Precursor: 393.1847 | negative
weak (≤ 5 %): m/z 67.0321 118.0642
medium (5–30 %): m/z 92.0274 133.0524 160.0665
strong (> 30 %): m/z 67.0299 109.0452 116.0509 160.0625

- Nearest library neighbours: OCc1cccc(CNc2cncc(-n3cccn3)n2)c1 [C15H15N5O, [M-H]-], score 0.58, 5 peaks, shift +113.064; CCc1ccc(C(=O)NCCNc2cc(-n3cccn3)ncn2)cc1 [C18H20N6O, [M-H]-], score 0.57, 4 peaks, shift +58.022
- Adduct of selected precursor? [M-H]-
- Anyone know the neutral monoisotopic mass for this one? 394.1917
- Which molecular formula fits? C21H23FN6O
- Write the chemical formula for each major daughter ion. 160.0625 C7H6N5-; 116.0509 C8H6N-; 109.0452 C7H6F-; 67.0299 C3H3N2-
- Loss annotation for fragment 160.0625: C14H16FNO
- SMILES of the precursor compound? O=C(NCCc1ccccc1F)C1CCN(c2cncc(-n3cccn3)n2)CC1
- MS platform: Bruker timsTOF Pro 2
- CE: 60 eV
- Collision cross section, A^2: 199.9
